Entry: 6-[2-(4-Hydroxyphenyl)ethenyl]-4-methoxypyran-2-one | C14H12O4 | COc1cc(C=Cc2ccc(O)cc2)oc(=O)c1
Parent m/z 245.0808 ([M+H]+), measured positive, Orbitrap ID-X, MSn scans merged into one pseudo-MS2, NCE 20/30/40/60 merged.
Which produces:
ions <- data.frame(mz = c(65.0385, 68.9968, 91.0541, 115.0540, 119.0490, 128.0619, 129.0697, 139.0541, 147.0439, 156.0568, 157.0647, 167.0491, 171.0804, 184.0519, 185.0597, 195.0439, 199.0752, 202.0624, 217.0859, 245.0807),
  intensity = c(36, 11, 52, 8, 31, 17, 5, 17, 40, 4, 29, 5, 5, 13, 19, 9, 7, 8, 56, 100))
